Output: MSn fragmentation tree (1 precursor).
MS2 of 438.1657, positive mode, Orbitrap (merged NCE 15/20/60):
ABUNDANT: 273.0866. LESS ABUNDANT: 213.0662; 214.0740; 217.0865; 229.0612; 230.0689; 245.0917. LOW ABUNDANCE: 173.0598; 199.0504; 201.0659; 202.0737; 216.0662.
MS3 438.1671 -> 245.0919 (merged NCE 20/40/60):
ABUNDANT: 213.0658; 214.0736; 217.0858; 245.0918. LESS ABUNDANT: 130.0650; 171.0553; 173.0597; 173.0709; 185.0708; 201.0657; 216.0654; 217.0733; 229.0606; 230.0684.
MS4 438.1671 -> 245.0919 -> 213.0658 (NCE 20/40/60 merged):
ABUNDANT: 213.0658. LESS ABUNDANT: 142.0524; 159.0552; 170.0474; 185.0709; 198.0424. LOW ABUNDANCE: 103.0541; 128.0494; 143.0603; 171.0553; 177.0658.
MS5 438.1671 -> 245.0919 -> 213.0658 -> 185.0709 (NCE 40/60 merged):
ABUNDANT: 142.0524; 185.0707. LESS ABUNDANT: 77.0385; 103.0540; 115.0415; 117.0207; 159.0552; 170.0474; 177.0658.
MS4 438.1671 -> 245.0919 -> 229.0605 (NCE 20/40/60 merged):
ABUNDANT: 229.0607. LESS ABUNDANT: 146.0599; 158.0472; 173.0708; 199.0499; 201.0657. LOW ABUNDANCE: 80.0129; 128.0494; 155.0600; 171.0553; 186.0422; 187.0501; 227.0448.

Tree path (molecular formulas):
C23H24N3O6+ -(C10H11NO3)-> C13H13N2O3+ -(CH4O)-> C12H9N2O2+ -(CO)-> C11H9N2O+
C23H24N3O6+ -(C10H11NO3)-> C13H13N2O3+ -(CH4)-> C12H9N2O3+
How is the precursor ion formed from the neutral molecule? [M+H]+
Determine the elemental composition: C23H23N3O6
Top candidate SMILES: c1cc(=O)n(CC(=O)NC(Cc2ccccc2)C(=O)O)nc1-c1ccc(OC)c(OC)c1
